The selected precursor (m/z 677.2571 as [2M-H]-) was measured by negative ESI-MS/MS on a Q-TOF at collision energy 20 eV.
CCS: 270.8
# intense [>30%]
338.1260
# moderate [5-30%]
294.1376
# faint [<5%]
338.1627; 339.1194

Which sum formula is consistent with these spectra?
C17H17N5O3
Fragment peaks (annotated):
338.1260 C17H16N5O3-; 294.1376 C16H16N5O-
RDB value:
12
Molecule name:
1-{3-[3-(4-methyl-1H-pyrazol-1-yl)propanamido]phenyl}-1H-pyrazole-3-carboxylic acid
Best-matching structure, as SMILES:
Cc1cnn(CCC(=O)Nc2cccc(-n3ccc(C(=O)O)n3)c2)c1
